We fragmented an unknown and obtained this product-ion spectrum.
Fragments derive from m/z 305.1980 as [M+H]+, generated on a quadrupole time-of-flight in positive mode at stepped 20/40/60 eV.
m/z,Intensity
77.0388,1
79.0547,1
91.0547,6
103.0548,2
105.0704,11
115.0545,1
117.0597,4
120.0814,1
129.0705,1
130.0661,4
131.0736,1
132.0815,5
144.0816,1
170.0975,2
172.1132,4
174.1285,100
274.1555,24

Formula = C16H24N4O2
Smiles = CNC(=O)NC(=O)CNC(CN1CCCC1)c1ccccc1
